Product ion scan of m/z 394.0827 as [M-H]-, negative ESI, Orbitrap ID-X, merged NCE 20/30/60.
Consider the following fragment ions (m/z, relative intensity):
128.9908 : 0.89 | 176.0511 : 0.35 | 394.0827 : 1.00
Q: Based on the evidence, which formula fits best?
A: C20H17ClF3NO2
Q: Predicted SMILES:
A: O=C(NC1CCOC1c1ccc(Cl)c(F)c1)C1CC1c1c(F)cccc1F
